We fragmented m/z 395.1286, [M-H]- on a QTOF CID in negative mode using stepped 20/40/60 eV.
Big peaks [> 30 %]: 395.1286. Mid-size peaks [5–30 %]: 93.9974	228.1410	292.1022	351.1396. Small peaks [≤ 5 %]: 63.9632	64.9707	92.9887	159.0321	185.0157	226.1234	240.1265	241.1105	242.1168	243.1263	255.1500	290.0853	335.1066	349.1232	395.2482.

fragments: 351.1396 C17H23N2O4S-; 292.1022 C15H18NO3S-; 228.1410 C15H18NO-; 93.9974 CH4NO2S-; 64.9707 HO2S-
neutral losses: CO2 (carbon dioxide) to 351.1396
formula: C18H24N2O6S
smiles: CNS(=O)(=O)c1cc(C(=O)N2C(C(=O)O)CC3CCCCC32)ccc1OC
